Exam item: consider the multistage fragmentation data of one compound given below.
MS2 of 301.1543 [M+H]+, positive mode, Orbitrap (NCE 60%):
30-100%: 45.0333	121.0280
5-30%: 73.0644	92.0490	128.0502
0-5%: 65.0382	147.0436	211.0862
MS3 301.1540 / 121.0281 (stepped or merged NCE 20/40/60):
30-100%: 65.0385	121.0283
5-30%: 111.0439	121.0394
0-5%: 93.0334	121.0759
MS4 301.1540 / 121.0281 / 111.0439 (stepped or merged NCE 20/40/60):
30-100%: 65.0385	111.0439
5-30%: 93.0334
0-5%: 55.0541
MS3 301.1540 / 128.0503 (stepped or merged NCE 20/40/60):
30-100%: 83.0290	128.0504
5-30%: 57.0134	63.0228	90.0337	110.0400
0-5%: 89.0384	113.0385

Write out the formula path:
C17H21N2O3+, minus C10H16N2O gives C7H5O2+
C17H21N2O3+, minus C8H15NO3 gives C9H6N+
{"formula": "C17H20N2O3", "smiles": "CCOCCOc1ccc(C(=O)NCc2cccnc2)cc1"}
